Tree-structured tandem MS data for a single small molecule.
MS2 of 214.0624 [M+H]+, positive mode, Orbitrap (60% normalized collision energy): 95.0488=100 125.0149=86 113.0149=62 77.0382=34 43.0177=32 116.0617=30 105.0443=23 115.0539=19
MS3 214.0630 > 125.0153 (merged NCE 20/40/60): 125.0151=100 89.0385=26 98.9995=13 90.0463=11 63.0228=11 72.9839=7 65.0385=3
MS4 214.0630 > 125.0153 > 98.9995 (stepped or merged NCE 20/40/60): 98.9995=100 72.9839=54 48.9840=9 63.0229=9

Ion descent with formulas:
C10H13ClNO2+ -(C3H7NO2)-> C7H6Cl+ -(C2H2)-> C5H4Cl+
Question: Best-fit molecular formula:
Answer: C10H12ClNO2
Question: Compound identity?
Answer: 2-amino-2-(3-chlorophenyl)butanoic acid
Question: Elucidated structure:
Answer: CCC(N)(C(=O)O)c1cccc(Cl)c1
